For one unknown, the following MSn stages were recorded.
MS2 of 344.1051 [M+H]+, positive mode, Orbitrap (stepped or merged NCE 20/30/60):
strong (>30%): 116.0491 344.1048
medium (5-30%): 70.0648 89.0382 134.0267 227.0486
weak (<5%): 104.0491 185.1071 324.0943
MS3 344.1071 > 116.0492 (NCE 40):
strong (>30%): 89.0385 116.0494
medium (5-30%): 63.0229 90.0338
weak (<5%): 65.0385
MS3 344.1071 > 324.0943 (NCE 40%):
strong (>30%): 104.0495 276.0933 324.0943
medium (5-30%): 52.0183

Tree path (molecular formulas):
C17H18N3O3S+ -(C9H12N2O3S)-> C8H6N+
formula	C17H17N3O3S
class	Pyridines and derivatives / Pyridinesulfonamides
name	3-{[2-OXO-5-(PYRROLIDINE-1-SULFONYL)-1,2-DIHYDROPYRIDIN-1-YL]METHYL}BENZONITRILE
smiles	N#Cc1cccc(Cn2cc(S(=O)(=O)N3CCCC3)ccc2=O)c1
